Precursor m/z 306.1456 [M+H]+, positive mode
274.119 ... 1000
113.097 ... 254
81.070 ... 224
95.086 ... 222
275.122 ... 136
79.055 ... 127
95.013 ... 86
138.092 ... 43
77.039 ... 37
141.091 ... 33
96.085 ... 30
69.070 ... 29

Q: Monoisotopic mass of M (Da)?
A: 305.1376
Q: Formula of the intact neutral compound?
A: C15H19N3O4
Q: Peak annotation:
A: 274.119 C14H16N3O3+, 113.097 C7H13O+, 95.086 C7H11+, 81.070 C6H9+, 79.055 C6H7+
Q: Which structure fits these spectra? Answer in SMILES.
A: C=CC(C)(CCOC)C(=O)NCc1noc(-c2ccco2)n1
Q: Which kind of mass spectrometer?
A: Bruker timsTOF Pro 2
Q: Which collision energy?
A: 20/40/60 eV combined
Q: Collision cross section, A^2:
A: 172.9
